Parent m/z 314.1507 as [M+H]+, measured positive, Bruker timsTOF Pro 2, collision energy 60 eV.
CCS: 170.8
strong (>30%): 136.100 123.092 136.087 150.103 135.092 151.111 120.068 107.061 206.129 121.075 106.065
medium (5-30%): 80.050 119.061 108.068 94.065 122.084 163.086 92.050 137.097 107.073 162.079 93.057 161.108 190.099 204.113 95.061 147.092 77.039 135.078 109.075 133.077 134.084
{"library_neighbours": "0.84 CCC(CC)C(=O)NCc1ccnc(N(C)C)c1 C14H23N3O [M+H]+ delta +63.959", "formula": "C17H19N3O3", "fragments": "136.100 C8H12N2+; 136.087 C7H10N3+; 123.092 C7H11N2+", "groups": "amide; benzene ring; pyridine", "smiles": "CN(C)c1cc(CNC(=O)C2COc3ccccc3O2)ccn1"}
